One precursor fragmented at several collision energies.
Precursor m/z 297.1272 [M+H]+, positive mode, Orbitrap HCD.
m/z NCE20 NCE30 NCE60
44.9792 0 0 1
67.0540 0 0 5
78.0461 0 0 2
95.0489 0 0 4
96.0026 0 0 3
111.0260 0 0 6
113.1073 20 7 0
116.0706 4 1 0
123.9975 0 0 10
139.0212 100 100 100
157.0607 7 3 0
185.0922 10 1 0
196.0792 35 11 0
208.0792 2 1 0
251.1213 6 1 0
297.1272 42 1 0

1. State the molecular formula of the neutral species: C14H20N2O3S
2. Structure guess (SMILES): CCc1ccc(C(=O)N2CCCN(CC(=O)O)CC2)s1
